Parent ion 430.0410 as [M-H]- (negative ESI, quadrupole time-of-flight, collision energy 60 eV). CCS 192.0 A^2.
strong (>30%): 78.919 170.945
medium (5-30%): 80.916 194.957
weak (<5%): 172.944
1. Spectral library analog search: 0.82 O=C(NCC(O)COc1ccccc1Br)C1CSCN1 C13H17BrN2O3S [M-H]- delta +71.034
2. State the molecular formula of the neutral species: C19H18BrN3O4
3. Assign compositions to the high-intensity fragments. 170.945 C6H4BrO-; 78.919 Br-
4. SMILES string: C(C)(C)Oc1ccc(-c2nonc2NC(=O)COc2ccc(Br)cc2)cc1
